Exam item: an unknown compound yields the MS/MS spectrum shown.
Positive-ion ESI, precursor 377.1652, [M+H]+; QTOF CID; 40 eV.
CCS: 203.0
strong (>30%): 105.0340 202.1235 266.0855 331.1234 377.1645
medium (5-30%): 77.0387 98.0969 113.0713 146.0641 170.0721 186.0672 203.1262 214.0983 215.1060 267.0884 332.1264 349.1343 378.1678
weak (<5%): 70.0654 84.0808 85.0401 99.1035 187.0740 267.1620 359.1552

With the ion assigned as [M+H]+, the free molecule has mass 377.1652 - 1.0073 = 376.1579.
Of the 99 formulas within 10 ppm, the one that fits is C18H24N4O3S (+2.7 ppm, RDBE 9).
Breaking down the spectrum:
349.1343 C16H21N4O3S+, loss of ethylene (C2H4)
331.1234 C16H19N4O2S+, loss of C2H6O
266.0855 C13H16NO3S+, loss of C5H9N3
105.0340 C7H5O+, loss of C11H20N4O2S; benzoyl
98.0969 C6H12N+, loss of C12H13N3O3S
Substructures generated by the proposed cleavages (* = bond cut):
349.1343 *n1nccc1NC(=O)c1ccc(S(=O)(=O)N2CCCCCC2)cc1
266.0855 *C(=O)c1ccc(S(=O)(=O)N2CCCCCC2)cc1
105.0340 *C(=O)c1ccc(*)cc1
98.0969 *N1CCCCCC1
The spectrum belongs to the C18H24N4O3S compound CCn1nccc1NC(=O)c1ccc(S(=O)(=O)N2CCCCCC2)cc1.
A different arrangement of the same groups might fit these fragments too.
